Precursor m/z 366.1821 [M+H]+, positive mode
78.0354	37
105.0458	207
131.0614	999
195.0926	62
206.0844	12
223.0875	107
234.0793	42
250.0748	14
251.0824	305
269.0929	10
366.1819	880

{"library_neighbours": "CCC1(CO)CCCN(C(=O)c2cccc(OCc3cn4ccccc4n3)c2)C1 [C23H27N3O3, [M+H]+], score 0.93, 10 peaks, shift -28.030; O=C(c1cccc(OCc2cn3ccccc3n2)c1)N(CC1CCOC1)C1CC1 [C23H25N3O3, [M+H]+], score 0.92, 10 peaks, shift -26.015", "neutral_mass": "365.1739", "candidate_formulas": "C16H26F3N3OS (-0.1 ppm), C21H23N3O3 (+2.4 ppm), C14H20FN9O2 (+6.6 ppm); 54 CHNOPSFCl formulas within 10 ppm", "formula": "C21H23N3O3", "precursor_ion": "C21H24N3O3+", "fragments": "251.0824 C15H11N2O2+; 234.0793 C15H10N2O+; 223.0875 C14H11N2O+; 195.0926 C13H11N2+; 131.0614 C8H7N2+; 78.0354 C5H4N+", "smiles": "CN(CC1CCOC1)C(=O)c1cccc(OCc2cn3ccccc3n2)c1", "instrument": "Bruker timsTOF Pro 2", "collision_energy": "stepped 20/40/60 eV", "ccs": "185.1"}
